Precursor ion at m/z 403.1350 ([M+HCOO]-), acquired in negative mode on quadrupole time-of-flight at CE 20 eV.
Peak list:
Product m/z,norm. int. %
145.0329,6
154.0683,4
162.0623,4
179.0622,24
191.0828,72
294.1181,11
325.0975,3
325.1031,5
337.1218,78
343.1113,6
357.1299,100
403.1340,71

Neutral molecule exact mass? 358.1363. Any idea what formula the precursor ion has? C17H24FN2O6S-. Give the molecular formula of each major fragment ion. 357.1299 C16H22FN2O4S-; 337.1218 C16H21N2O4S-; 191.0828 C10H11N2O2-; 179.0622 C9H8FN2O-; 145.0329 C6H9O2S-. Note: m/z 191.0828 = C10H11N2O2-. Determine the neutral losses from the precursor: CH2O2 (formic acid from the adduct) to 357.1299. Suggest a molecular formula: C16H23FN2O4S. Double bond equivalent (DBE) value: 6. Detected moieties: methoxy, urea, benzene ring, aryl fluoride. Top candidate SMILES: COc1cccc(F)c1C(C)NC(=O)NC1CCC(C)S(=O)(=O)C1.
